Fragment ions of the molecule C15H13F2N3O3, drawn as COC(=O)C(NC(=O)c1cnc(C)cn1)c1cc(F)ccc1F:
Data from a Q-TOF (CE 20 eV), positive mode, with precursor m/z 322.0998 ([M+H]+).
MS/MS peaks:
**large** 262.0801, 322.1012
**medium** 95.0615, 121.0405, 157.0467
**small** 93.0460
CCS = 169.5
